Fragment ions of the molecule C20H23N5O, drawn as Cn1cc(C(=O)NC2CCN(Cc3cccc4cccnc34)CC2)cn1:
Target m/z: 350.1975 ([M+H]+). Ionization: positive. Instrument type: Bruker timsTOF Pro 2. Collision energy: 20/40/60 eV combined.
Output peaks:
High [>30%] at m/z 142.066 [C10H8N+] / 350.198 [C20H24N5O+].
Mid [5-30%] at m/z 109.040 [C5H5N2O+] / 115.055 / 141.058 [C10H7N+].
Low [<5%] at m/z 116.051 / 167.073 [C12H9N+] / 182.097 [C13H12N+] / 225.139 [C15H17N2+].
CCS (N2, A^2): 187.9
